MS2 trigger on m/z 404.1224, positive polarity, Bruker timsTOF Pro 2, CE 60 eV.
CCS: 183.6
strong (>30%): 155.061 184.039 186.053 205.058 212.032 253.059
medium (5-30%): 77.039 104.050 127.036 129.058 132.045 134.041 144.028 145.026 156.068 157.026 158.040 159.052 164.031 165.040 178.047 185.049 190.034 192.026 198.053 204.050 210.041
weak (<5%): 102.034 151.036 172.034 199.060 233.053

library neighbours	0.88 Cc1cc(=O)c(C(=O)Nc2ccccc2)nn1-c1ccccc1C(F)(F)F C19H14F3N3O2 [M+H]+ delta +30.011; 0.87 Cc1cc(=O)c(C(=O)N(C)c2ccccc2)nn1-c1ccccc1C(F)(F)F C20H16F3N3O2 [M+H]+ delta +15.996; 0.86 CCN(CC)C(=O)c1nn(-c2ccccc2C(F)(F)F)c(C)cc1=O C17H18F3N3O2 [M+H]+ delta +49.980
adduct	[M+H]+
neutral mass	403.1144
formula	C20H16F3N3O3
fragments	253.059 C12H8F3N2O+; 210.041 C10H5F3N2+; 204.050 C11H6F2N2+; 156.068 C10H8N2+; 145.026 C7H4F3+; 132.045 C8H6NO+; 102.034 C7H4N+
groups	amide, methoxy, benzene ring, trifluoromethyl
smiles	COc1ccccc1NC(=O)c1nn(-c2ccccc2C(F)(F)F)c(C)cc1=O
